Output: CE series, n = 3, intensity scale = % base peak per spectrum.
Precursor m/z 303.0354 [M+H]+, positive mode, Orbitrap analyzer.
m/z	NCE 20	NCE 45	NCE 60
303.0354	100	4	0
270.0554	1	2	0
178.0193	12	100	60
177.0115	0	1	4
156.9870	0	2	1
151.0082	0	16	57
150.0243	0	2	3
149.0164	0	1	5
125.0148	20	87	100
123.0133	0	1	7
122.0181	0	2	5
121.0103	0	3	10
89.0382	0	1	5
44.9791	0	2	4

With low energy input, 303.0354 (C15H12ClN2OS+) is the prominent product ion; with high energy input, 125.0148 (C7H6Cl+) is.
fragments	178.0193 C8H6N2OS+, 125.0148 C7H6Cl+, 121.0103 C7H5S+
formula	C15H11ClN2OS
smiles	Clc1cccc(CSc2ccc(-c3ccco3)nn2)c1
